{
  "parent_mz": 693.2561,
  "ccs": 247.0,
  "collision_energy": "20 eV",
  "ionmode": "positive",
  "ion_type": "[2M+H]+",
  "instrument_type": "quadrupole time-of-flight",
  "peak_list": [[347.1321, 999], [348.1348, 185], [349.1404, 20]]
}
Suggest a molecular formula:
C17H16F2N4O2
